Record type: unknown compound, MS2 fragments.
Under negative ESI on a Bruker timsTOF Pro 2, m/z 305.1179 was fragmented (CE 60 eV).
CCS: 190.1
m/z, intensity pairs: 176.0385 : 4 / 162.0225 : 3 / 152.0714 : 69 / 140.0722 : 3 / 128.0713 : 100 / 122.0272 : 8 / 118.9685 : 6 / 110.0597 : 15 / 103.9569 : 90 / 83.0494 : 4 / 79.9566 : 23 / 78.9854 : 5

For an [M-H]- ion, the uncharged species has mass 305.1179 + 1.0073 = 306.1252 Da.
Note: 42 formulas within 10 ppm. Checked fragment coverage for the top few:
C12H22N2O5S +0.8 ppm, 100%
C11H20FN4O3P -1.7 ppm, 63%
C10H21F3N2O3S +8.7 ppm, 75%
The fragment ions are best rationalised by C12H22N2O5S (delta +0.8 ppm, RDBE 3).
Peak-by-peak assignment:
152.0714 C8H10NO2-, loss of C4H11NO3S
128.0713 C6H10NO2-, loss of C6H11NO3S
110.0597 C6H8NO-, loss of C6H13NO4S
103.9569 C2O3S-, loss of C10H21N2O2
79.9566 O3S-, loss of C12H21N2O2
Confirmed: CCN(CC)S(=O)(=O)CC(=O)N1CCCC(C(=O)O)C1 (C12H22N2O5S).
